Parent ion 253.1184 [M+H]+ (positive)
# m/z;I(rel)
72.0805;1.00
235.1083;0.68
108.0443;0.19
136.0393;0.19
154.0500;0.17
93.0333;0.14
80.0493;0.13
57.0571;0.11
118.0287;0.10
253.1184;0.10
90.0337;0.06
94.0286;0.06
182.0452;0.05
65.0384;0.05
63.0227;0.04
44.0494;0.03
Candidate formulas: C12H16N2O4 (+0.5 ppm), C10H18F2N2OS (+1.3 ppm), C12H22ClFS (-1.4 ppm), C9H17FN2O5 (-4.1 ppm), C13H12N6 (-4.8 ppm); 6 CHNOPSFCl formulas within 5 ppm. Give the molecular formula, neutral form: C12H16N2O4. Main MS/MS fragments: 235.1083 C12H15N2O3+, 108.0443 C6H6NO+, 72.0805 C4H10N+. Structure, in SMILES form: C(=O)(c1ccc(C(=O)O)c(C)n1)N(C)CC(C)O. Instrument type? Orbitrap ID-X. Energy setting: stepped or merged NCE 15/20/60.
